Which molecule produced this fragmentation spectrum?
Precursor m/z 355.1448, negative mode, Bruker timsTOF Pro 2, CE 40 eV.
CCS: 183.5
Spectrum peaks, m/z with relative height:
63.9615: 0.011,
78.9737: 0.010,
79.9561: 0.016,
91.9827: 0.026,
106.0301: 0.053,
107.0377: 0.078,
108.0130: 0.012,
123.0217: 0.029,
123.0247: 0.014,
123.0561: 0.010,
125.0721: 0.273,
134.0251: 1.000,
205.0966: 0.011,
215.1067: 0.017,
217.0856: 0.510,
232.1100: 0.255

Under [M-H]-, neutral M equals 355.1448 + 1.0073 = 356.1521 Da.
The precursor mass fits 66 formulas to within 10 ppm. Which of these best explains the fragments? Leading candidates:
C13H18F2N8O2 0.0 ppm, 97%
C15H24N4O4S +0.7 ppm, 99%
C14H22FN6O2P -1.4 ppm, 99%
C15H22ClFN6O -1.9 ppm, 99%
C16H25N2O5P +5.5 ppm, 98%
Result: C15H24N4O4S (+0.7 ppm, RDBE 6). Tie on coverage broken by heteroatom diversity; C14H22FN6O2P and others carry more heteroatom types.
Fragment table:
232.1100 C12H14N3O2-, loss of C3H9NO2S
134.0251 C7H4NO2-, loss of C8H19N3O2S
125.0721 C6H9N2O-, loss of C9H14N2O3S
106.0301 C6H4NO-, loss of C9H19N3O3S
Top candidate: 2-[4-(dimethylsulfamoyl)piperazin-1-yl]-N-(4-methoxyphenyl)acetamide, C15H24N4O4S, SMILES COc1ccc(NC(=O)CN2CCN(S(=O)(=O)N(C)C)CC2)cc1
